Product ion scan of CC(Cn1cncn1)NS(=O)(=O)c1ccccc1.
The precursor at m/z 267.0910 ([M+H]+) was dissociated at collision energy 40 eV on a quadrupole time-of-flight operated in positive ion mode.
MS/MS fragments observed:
++ 5–30 %: 70.040 [C2H4N3+] 141.001 [C6H5O2S+]. +++ > 30 %: 77.039 [C6H5+].
